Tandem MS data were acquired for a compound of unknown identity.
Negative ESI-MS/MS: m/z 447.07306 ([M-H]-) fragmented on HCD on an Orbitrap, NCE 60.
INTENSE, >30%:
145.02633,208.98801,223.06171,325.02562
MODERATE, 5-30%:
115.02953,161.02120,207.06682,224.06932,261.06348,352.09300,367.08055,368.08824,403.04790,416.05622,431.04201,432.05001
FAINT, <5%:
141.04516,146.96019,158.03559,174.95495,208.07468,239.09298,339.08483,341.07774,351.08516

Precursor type [M-H]-; M(neutral) = 447.07306 + 1.0073 = 448.0803 Da.
Within 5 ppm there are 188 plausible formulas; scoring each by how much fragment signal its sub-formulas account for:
C15H10F2N10O5 -0.1 ppm, 96%
C17H16N6O7S +0.5 ppm, 97%
C12H19F2N4O10P -0.8 ppm, 97%
C20H13ClN8O3 +0.9 ppm, 96%
C20H15F3N4O3S -3.0 ppm, 100%
Formula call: C20H15F3N4O3S | -3.0 ppm | RDBE 14
Which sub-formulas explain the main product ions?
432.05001 C19H11F3N4O3S-, loss of a methyl radical (CH3)
431.04201 C19H10F3N4O3S-, loss of CH4
416.05622 C19H11F3N4O2S-, loss of CH3O
403.04790 C18H10F3N4O2S-, loss of C2H4O
145.02633 C7H4F3-, loss of C13H10N4O3S
Verdict: COc1ccc2nc(-c3ccc(NS(=O)(=O)c4cccc(C(F)(F)F)c4)cc3)cn2n1 (formula C20H15F3N4O3S).
